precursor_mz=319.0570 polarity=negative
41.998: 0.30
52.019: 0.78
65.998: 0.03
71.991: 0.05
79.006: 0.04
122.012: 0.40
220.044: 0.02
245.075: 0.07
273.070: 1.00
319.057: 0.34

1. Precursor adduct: [M-H]-
2. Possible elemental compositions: C15H10F6O (+2.2 ppm), C15H16N2O2S2 (-3.3 ppm), C9H15F3N2O5S (-3.4 ppm); 42 CHNOPSFCl formulas within 5 ppm
3. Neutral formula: C15H16N2O2S2
4. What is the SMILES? O=C(Nc1onc2c1CSC2)C1(c2cccs2)CCCC1
5. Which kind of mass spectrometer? Orbitrap ID-X, MSn scans merged into one pseudo-MS2
6. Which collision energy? stepped or merged NCE 20/30/40/60
